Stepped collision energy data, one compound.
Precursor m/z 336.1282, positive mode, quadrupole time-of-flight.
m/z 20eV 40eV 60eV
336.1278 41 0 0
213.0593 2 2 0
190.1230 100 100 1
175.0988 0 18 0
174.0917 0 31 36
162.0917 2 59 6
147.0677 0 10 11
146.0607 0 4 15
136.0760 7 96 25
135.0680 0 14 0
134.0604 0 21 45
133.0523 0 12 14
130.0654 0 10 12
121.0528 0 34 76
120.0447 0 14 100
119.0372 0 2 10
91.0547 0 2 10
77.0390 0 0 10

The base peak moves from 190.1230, C12H16NO+, at the lowest energy to 120.0447, C7H6NO+, at the highest.
Adduct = [M+H]+
Fragments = 190.1230 C12H16NO+, 174.0917 C11H12NO+, 162.0917 C10H12NO+, 146.0607 C9H8NO+, 136.0760 C8H10NO+, 134.0604 C8H8NO+, 130.0654 C9H8N+, 120.0447 C7H6NO+
Formula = C17H19ClFN3O
Smiles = COc1ccccc1N1CCC(Nc2ncc(Cl)cc2F)CC1
